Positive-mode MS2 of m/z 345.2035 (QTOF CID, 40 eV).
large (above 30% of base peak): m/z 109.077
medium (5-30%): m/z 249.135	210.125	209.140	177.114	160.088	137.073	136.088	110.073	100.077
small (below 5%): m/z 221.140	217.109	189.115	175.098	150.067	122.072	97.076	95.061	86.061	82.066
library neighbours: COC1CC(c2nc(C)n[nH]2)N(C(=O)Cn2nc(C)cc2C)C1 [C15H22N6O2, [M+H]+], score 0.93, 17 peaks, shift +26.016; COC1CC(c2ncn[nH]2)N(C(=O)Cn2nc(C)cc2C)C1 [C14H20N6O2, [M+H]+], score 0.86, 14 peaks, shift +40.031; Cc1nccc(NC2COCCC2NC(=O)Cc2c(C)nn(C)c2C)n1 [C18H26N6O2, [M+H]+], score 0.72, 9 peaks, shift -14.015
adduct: [M+H]+
formula: C17H24N6O2
fragments: 137.073 C7H9N2O+; 110.073 C5H8N3+; 109.077 C6H9N2+
smiles: COC1CC(c2nc(C3CC3)n[nH]2)N(C(=O)Cn2nc(C)cc2C)C1
